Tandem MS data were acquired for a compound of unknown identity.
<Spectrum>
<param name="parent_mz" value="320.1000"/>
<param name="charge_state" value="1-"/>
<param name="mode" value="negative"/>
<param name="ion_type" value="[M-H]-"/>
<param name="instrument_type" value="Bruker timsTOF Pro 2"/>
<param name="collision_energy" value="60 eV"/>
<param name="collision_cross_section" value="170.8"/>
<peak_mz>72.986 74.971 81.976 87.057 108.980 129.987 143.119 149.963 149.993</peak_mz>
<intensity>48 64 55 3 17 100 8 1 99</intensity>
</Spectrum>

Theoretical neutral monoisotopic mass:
321.1071
What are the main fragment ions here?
149.993 C3H2F2N3S-, 143.119 C7H15N2O-, 129.987 C3HFN3S-
What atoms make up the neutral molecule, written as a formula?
C11H17F2N5O2S
Structure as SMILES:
CC(NC(=O)Nc1nnc(C(F)F)s1)C(=O)NC(C)(C)C
